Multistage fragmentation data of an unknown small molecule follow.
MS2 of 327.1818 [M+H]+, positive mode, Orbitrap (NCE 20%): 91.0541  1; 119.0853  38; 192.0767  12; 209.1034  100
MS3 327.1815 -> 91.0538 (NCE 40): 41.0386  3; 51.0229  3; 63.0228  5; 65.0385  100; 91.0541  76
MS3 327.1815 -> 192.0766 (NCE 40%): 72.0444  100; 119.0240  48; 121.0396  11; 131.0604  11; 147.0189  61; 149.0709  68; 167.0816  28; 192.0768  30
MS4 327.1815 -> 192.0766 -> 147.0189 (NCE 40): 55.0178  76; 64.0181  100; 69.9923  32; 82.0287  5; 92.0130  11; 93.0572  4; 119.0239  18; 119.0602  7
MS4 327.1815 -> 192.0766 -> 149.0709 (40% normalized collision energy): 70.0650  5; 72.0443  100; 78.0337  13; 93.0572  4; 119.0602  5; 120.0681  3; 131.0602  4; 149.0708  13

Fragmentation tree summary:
C18H23N4O2+ -(C9H13N)-> C9H10N3O2+ -(C2H7N)-> C7H3N2O2+
C18H23N4O2+ -(C9H13N)-> C9H10N3O2+ -(CHNO)-> C8H9N2O+
formula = C18H22N4O2
smiles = CN(C)C(=O)c1ccnc(NC(=O)NC(C)(C)c2ccccc2)c1
